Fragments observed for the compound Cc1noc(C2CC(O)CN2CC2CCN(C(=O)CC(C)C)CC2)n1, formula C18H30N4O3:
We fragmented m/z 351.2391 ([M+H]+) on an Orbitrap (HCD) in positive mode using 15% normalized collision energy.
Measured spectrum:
mz = [165.1386, 249.1963, 267.2069, 351.2390];
height = [60, 999, 689, 44];
ann = ["C10H17N2+", "C15H25N2O+", "C15H27N2O2+", "C18H31N4O3+"]
